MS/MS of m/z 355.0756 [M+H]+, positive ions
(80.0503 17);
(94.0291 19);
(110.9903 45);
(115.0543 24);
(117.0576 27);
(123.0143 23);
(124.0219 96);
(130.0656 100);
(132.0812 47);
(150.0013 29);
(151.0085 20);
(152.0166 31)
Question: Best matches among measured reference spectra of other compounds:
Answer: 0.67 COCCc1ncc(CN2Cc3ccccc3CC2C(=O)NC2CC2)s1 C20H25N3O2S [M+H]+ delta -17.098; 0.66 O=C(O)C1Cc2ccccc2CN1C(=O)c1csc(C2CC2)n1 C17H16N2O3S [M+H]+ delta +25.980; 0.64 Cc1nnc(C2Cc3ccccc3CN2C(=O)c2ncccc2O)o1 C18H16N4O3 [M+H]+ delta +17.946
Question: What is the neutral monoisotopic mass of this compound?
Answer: 354.0674
Question: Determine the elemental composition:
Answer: C18H14N2O4S
Question: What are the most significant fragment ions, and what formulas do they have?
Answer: 132.0812 C9H10N+; 130.0656 C9H8N+; 124.0219 C6H6NS+
Question: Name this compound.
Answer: 2-[2-(furan-2-yl)-1,3-thiazole-5-carbonyl]-1,2,3,4-tetrahydroisoquinoline-3-carboxylic acid
Question: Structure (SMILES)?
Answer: O=C(O)C1Cc2ccccc2CN1C(=O)c1cnc(-c2ccco2)s1
Question: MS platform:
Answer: Bruker timsTOF Pro 2
Question: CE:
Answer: 60 eV
Question: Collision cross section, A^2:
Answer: 182.8
